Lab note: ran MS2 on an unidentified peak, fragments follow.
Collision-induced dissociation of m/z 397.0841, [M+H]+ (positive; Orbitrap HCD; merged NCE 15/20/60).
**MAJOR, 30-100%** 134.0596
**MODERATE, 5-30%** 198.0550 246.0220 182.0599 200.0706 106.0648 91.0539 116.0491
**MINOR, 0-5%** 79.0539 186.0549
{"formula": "C20H16N2O5S", "smiles": "CN1C(=O)c2cccc3c(S(=O)(=O)N(C)c4ccccc4C(=O)O)ccc1c23"}
